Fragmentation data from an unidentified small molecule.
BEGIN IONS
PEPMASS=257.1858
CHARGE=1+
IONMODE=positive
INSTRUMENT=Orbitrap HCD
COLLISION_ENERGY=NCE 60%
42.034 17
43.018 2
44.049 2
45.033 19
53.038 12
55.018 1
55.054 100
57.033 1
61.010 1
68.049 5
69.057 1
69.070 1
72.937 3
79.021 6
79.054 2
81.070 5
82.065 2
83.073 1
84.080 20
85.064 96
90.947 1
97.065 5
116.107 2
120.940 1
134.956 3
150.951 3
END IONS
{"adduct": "[M+H]+", "formula": "C13H24N2O3", "smiles": "COC1CC(N(C)C(=O)NCC2CCCOC2)C1"}
